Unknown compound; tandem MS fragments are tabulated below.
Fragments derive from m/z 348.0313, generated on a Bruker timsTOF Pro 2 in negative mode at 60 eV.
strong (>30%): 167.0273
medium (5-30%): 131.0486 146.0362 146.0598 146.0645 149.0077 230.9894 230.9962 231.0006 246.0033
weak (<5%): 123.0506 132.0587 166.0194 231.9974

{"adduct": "[M-H]-", "formula": "C13H16ClNO6S", "smiles": "CC1Cc2cc(S(=O)(=O)NC(C(=O)O)C(C)O)cc(Cl)c2O1"}
